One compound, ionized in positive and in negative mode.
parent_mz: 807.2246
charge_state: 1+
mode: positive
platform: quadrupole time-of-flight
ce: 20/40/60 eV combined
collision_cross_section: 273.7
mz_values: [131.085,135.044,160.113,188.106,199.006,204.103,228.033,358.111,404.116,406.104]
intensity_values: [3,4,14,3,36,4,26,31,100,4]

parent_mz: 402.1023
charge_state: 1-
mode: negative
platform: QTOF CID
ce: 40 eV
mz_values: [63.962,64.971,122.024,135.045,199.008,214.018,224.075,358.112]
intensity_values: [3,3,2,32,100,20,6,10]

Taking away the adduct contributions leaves 403.1087 from 807.2246 as [2M+H]+; 403.1096 from 402.1023 as [M-H]-.
Molecular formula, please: C20H21NO6S. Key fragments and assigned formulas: from the [M-H]- precursor, 358.112 C19H20NO4S-; 224.075 C11H14NO2S-; 214.018 C8H8NO4S-; 199.008 C8H7O4S-; 135.045 C8H7O2-. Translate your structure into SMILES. O1CCOc2ccc(S(=O)(=O)N3CCC(C(=O)O)(c4ccccc4)CC3)cc21.
